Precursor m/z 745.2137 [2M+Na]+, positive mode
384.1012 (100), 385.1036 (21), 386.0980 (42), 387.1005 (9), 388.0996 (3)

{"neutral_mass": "361.1115", "formula": "C16H24ClNO4S", "precursor_ion": "C32H48Cl2N2NaO8S2+", "instrument": "Bruker timsTOF Pro 2", "collision_energy": "20 eV", "ccs": "270.4"}
